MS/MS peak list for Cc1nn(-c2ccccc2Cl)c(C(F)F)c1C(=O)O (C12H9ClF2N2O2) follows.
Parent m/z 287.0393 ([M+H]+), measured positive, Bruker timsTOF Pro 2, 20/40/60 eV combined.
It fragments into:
        mass    rel. int.        label
======================================
      75.023         0.02        C6H3+
     111.000         0.07
     147.048         0.08
     151.019         0.04
     152.026         0.02
     168.069         0.03
     182.017         0.03
     187.066         0.02    C11H8FN2+
     188.075         0.07
     193.053         0.03  C10H10ClN2+
     203.038         0.05   C11H8ClN2+
     219.033         0.04
     223.043         0.04  C11H9ClFN2+
     243.050         0.05 C11H10ClF2N2+
     247.027         0.04 C12H8ClN2O2+
     287.040         1.00 C12H10ClF2N2O2+
Collision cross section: 154.6
